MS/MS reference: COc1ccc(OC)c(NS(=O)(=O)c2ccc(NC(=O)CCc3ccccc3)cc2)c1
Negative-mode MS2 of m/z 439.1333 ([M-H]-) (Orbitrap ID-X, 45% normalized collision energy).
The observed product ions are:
- DOMINANT (>30%): 223.100; 409.087 [C21H17N2O5S-]
- INTERMEDIATE (5-30%): 122.024; 123.032; 239.095; 288.071 [C15H14NO3S-]; 318.114; 345.124
- MINOR (<5%): 439.137
